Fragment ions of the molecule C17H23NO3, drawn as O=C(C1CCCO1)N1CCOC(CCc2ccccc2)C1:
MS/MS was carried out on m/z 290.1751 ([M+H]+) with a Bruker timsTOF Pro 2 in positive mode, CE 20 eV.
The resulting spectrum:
major (over 30%) | 290.176; 192.139
moderate (5 to 30%) | 160.097; 131.086; 71.050
minor (up to 5%) | 262.181
